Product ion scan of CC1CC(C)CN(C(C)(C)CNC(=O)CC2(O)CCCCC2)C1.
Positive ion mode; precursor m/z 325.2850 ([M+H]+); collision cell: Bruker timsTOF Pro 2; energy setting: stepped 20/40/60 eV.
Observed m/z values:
**abundant** 72.0811 194.1546 325.2851
**less abundant** 81.0701 95.0861 97.1017 114.0921 114.1283 212.1649
**low abundance** 79.0545 152.1444
